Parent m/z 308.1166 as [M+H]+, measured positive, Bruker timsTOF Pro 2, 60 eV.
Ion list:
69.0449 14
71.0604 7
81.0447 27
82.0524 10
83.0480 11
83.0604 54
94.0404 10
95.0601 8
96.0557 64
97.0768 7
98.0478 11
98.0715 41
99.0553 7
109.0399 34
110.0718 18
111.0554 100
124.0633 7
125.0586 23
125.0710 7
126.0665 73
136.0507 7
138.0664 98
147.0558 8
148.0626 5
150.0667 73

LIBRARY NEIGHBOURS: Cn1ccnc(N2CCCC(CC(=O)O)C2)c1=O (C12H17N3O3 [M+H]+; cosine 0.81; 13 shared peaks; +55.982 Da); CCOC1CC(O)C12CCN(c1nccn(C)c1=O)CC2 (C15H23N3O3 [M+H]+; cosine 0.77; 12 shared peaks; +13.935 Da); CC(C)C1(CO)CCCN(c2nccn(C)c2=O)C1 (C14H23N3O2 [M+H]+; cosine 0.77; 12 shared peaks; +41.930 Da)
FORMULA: C15H18ClN3O2
SMILES: CCC(CNc1nccn(C)c1=O)Oc1ccccc1Cl
